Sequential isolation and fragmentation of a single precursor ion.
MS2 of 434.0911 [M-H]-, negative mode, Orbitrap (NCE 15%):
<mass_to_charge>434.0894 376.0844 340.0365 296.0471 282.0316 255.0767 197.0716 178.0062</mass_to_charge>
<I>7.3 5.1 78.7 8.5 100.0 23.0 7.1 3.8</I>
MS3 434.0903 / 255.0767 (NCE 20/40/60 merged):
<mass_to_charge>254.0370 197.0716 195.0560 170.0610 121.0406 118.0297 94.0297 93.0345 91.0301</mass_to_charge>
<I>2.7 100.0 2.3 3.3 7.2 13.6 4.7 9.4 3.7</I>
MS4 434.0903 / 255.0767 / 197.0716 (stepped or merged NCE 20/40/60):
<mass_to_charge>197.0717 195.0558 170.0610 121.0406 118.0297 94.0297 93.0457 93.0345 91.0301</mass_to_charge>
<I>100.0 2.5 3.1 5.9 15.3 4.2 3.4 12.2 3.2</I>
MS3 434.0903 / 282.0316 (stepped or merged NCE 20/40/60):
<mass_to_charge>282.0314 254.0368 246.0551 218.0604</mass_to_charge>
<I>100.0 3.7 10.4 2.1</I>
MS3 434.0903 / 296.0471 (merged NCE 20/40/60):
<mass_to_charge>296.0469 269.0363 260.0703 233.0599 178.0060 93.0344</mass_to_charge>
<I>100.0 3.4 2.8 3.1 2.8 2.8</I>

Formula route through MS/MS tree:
C23H17ClN3O4-, minus C9H6ClNO gives C14H11N2O3-, minus C2H2O2 gives C12H9N2O-
Q: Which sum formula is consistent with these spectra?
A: C23H18ClN3O4
Q: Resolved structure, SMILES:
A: O=C(O)COc1ccccc1C(Nc1ccccn1)c1cc(Cl)c2cccnc2c1O
Q: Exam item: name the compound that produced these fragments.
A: Mcl1-IN-1
